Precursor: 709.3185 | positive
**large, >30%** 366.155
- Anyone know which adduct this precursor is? [2M+Na]+
- Deduce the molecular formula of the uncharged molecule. C17H21N5O3
- Which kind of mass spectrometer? Bruker timsTOF Pro 2
- CE: 60 eV
- CCS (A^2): 266.7
